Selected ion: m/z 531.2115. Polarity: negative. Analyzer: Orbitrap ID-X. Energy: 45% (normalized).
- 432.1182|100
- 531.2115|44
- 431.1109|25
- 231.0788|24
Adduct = [M-H]-
Candidate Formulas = C28H38Cl2N4S (-1.2 ppm), C25H35ClF6O3 (+1.7 ppm), C29H27F3N6O (-2.0 ppm), C21H38ClFN2O10 (-2.1 ppm); 199 CHNOPSFCl formulas within 5 ppm
Formula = C29H27F3N6O
Rdbe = 18
Class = Anilides
Name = Ponatinib
Smiles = c1(C(=O)Nc2ccc(CN3CCN(C)CC3)c(C(F)(F)F)c2)ccc(C)c(C#Cc2cnc3cccnn23)c1
